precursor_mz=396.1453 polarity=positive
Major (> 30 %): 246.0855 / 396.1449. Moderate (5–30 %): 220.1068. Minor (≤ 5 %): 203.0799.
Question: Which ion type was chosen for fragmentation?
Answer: [M+H]+
Question: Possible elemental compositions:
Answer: C16H27Cl2N3O4 (+0.4 ppm), C14H29Cl2F2N3OS (+1.0 ppm), C18H17F4N5O (+2.8 ppm), C11H20F2N9O3P (-3.7 ppm), C26H21NOS (+9.2 ppm); 128 CHNOPSFCl formulas within 10 ppm
Question: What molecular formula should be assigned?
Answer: C18H17F4N5O
Question: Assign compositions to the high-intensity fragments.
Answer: 246.0855 C10H11F3N3O+
Question: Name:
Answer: N-[(4-cyano-3-fluorophenyl)methyl]-3-[5-(trifluoromethyl)-1H-imidazol-2-yl]piperidine-1-carboxamide
Question: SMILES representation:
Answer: N#Cc1ccc(CNC(=O)N2CCCC(c3ncc(C(F)(F)F)[nH]3)C2)cc1F
Question: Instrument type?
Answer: Bruker timsTOF Pro 2
Question: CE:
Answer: 20 eV
Question: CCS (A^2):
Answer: 187.5
